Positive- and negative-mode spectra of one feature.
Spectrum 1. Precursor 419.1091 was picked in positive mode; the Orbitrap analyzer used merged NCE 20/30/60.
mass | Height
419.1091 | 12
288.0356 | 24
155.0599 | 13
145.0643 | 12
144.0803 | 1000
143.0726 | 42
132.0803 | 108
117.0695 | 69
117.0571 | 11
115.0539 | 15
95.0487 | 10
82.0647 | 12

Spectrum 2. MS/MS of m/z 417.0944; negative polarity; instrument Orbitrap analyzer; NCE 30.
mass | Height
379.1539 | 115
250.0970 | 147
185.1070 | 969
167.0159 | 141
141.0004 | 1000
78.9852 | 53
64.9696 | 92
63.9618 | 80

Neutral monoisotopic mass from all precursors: 418.1018 from 419.1091 as [M+H]+, 418.1017 from 417.0944 as [M-H]-.
Empirical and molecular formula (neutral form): C20H22N2O4S2
What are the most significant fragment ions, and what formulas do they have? from the [M+H]+ precursor, 144.0803 C10H10N+, 143.0726 C10H9N+, 132.0803 C9H10N+
Translate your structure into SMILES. O=S1(=O)CC(NCCc2c[nH]c3ccccc23)C(S(=O)(=O)c2ccccc2)C1
